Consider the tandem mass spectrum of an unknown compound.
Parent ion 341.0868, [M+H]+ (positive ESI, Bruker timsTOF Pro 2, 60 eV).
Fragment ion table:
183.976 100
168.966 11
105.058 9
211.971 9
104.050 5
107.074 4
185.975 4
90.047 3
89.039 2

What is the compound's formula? C15H21BrN2O2
What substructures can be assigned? amide, tertiary amine, benzene ring, morpholine, aryl bromide
Can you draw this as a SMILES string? Cc1cc(Br)ccc1NC(=O)CCCN1CCOCC1
